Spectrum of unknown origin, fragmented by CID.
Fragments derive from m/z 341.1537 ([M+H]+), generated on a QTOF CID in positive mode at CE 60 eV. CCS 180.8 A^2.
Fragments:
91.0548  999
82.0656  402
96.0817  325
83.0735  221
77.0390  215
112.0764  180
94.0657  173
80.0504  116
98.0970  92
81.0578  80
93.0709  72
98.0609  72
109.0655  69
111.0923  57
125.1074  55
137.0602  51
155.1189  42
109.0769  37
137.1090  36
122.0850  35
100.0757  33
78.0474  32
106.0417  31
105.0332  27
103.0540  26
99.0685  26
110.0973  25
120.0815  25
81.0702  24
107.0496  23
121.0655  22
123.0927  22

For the [M+H]+ case the neutral comes to 341.1537 - 1.0073 = 340.1464 Da.
Of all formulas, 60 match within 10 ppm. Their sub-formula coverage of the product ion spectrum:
C15H22FN4O2P -0.1 ppm, 100%
C16H22ClFN4O -0.6 ppm, 100%
C14H18F2N6O2 +1.5 ppm, 100%
C16H24N2O4S +2.2 ppm, 100%
C17H17FN6O +4.8 ppm, 100%
No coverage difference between C16H24N2O4S and C14H18F2N6O2 was observed; formula = C16H24N2O4S (+2.2 ppm, RDBE 6).
MS2 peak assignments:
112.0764 C6H10NO+, loss of C10H15NO3S
98.0970 C6H12N+, loss of C10H13NO4S
96.0817 C6H10N+, loss of C10H15NO4S
94.0657 C6H8N+, loss of C10H17NO4S
91.0548 C7H7+, loss of C9H18N2O4S
83.0735 C5H9N+, loss of C11H16NO4S
82.0656 C5H8N+, loss of C11H17NO4S
80.0504 C5H6N+, loss of C11H19NO4S
77.0390 C6H5+, loss of C10H20N2O4S; phenyl
Fragments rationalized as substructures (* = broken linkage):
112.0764 *OC1CCN(C)CC1*
98.0970 *C1CCN(C)CC1*
96.0817 *C1CCN(C)CC1*
94.0657 *C1CCN(C)CC1*
All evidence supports C16H24N2O4S with the connectivity COc1ccc(C)cc1S(=O)(=O)N1CCOC2CCN(C)CC21.
